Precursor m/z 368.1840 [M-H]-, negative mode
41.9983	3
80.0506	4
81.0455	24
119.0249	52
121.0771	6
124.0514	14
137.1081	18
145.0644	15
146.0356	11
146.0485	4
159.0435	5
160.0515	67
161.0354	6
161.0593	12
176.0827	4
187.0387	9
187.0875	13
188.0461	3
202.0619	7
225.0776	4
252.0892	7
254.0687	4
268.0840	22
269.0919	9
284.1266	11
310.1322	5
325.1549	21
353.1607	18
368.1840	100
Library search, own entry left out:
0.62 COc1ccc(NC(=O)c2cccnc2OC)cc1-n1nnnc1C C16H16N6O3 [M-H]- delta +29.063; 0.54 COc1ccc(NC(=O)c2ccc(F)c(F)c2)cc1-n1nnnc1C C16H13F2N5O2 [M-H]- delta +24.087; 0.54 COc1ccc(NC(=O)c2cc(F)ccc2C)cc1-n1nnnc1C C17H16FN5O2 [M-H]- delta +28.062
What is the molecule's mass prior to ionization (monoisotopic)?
369.1913
State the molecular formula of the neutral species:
C18H23N7O2
Notable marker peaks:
41.9983 = cyanate
Assigned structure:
COc1ccc(NC(=O)c2cnn(C(C)(C)C)c2C)cc1-n1nnnc1C
MS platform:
Orbitrap ID-X
CE:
NCE 20/30/60 merged
